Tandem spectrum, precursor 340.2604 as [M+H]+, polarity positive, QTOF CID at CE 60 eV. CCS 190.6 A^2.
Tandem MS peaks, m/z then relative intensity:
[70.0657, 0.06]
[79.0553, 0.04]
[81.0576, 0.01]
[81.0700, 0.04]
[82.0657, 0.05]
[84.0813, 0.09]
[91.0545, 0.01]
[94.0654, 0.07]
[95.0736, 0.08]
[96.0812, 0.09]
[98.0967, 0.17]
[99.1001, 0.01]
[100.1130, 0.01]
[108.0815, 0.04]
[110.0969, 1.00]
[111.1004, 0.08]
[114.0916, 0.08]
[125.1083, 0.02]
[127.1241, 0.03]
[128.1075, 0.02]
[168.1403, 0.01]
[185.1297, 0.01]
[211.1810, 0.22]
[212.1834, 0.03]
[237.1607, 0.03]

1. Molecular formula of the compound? C18H33N3O3
2. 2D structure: CC(C)(C)C(=O)NCC1CCCN(CC(=O)NC2CCOCC2)C1
